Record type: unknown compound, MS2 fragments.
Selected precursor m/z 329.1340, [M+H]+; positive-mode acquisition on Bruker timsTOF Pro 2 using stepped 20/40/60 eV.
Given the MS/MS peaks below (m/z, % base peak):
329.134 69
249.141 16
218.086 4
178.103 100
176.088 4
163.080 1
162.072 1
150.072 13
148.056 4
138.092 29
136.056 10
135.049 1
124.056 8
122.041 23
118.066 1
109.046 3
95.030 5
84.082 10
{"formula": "C15H21FN2O3S", "smiles": "c1ccc(F)c(N2CCCC(NC(=O)CCS(C)(=O)=O)C2)c1"}
